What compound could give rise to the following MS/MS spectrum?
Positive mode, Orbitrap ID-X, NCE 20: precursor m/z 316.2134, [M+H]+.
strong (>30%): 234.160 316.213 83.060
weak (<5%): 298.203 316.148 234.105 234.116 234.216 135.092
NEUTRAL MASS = 315.2059
PRECURSOR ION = C17H26N5O+
FRAGMENTS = 298.203 C17H24N5+; 234.160 C13H20N3O+; 83.060 C4H7N2+
NEUTRAL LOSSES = H2O (water) to 298.203
FORMULA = C17H25N5O
RDBE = 8
GROUPS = alcohol; piperidine; imidazole; pyrimidine
SMILES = CC(C)Cc1cc(N2CCC(O)(c3nccn3C)CC2)ncn1
